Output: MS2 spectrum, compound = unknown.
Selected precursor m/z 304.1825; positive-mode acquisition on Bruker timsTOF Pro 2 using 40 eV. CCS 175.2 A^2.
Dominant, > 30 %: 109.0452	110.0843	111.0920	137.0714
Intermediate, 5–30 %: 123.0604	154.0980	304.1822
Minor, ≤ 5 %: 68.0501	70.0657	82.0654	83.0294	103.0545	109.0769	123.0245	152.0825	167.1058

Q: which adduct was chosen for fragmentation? [M+H]+
Formula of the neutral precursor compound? C17H22FN3O
SMILES: Cc1nn(C)c(C)c1C(=O)NCC(C)(C)c1ccccc1F
